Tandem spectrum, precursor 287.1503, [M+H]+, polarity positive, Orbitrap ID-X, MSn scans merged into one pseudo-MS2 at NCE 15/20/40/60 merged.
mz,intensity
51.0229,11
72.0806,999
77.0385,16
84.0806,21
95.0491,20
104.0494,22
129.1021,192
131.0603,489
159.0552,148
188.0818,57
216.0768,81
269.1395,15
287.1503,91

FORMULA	C15H18N4O2
SMILES	O=C(Cc1ccc2[nH]ncc2c1)NCC(=O)N1CCCC1
